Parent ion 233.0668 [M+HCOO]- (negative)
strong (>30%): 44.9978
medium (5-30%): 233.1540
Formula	C8H12O5
Rdbe	3
Smiles	COC(=O)C1=CC(O)C(O)C(O)C1
Name	Methyl Shikimate
Instrument	Orbitrap ID-X
Collision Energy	stepped or merged NCE 20/30/60
